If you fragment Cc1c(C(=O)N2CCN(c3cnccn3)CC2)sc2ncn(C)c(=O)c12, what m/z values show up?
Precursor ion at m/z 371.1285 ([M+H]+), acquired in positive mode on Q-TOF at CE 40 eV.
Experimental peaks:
> 179.028	6
> 192.057	4
> 207.023	100
> 209.020	7
